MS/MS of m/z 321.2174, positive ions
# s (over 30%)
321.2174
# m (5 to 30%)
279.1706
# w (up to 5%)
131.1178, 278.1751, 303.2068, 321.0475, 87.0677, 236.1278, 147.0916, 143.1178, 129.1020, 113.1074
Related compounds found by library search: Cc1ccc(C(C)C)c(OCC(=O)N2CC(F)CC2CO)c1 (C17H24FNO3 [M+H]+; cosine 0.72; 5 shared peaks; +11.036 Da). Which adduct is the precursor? [M+H]+. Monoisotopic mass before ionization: 320.2100. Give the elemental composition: C18H28N2O3. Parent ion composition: C18H29N2O3+. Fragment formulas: 279.1706 C15H23N2O3+; 131.1178 C6H15N2O+. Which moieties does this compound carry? amide, alcohol, tertiary amine, benzene ring, piperazine. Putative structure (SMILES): Cc1ccc(C(C)C)c(OCC(=O)N2CCN(CCO)CC2)c1. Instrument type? Orbitrap ID-X. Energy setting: NCE 20.
